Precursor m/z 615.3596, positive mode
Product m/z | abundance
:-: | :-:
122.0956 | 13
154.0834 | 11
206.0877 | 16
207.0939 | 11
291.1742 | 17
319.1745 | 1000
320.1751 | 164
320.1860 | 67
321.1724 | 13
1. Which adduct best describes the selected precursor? [2M+Na]+
2. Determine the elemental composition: C14H24N4O3
3. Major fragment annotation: 319.1745 C14H24N4NaO3+
4. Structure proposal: COC1CC(CO)N(C(=O)c2cn(CCC(C)C)nn2)C1
5. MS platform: Bruker timsTOF Pro 2
6. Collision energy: 60 eV
7. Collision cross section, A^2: 252.6
